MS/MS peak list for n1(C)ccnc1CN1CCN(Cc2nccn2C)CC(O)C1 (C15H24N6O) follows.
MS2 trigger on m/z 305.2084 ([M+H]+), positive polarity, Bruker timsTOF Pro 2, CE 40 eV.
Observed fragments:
big peaks (> 30 %): 95.0611
mid-size peaks (5–30 %): 83.0614	109.0767	113.1081	141.1031	166.0981	223.1562
small peaks (≤ 5 %): 128.0951
